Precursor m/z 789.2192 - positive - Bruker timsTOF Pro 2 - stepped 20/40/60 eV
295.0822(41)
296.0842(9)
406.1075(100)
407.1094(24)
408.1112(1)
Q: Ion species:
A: [2M+Na]+
Q: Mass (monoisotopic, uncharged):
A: 383.1169
Q: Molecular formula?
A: C21H18FNO5
